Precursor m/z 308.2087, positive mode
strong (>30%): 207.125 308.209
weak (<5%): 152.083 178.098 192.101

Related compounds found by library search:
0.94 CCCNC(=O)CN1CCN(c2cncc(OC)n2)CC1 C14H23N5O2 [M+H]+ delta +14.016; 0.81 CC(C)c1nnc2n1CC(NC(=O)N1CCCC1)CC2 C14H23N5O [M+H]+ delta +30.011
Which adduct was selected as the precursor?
[M+H]+
Formulas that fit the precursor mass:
C15H25N5O2 (+1.9 ppm), C14H29NO6 (+6.3 ppm), C10H23F2N9 (-9.8 ppm); 10 CHNOPSFCl formulas within 10 ppm
Neutral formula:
C15H25N5O2
Note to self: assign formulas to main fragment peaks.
207.125 C10H15N4O+; 152.083 C7H10N3O+
Notes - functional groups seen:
amide, methoxy, tertiary amine, piperazine
Structure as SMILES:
CCC(C)NC(=O)CN1CCN(c2cncc(OC)n2)CC1
MS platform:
Bruker timsTOF Pro 2
Energy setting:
20 eV
Collision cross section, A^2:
182.1
